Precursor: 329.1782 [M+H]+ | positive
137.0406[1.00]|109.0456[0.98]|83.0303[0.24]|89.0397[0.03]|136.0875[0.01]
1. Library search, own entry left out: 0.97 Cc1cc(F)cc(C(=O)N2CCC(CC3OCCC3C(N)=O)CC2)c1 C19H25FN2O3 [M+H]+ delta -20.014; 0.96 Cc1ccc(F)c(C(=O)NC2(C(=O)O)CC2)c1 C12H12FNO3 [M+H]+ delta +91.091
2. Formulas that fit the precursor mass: C18H21FN4O (+3.0 ppm), C15H27F3O2S (+7.7 ppm), C17H29ClN2S (-9.4 ppm); 38 CHNOPSFCl formulas within 10 ppm
3. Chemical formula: C18H21FN4O
4. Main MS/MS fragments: 137.0406 C8H6FO+; 109.0456 C7H6F+
5. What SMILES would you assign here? Cc1cccc(C(=O)N2CCCC(c3n[nH]c(C4CC4)n3)C2)c1F
6. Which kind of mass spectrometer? Bruker timsTOF Pro 2
7. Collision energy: 60 eV
8. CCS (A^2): 175.2
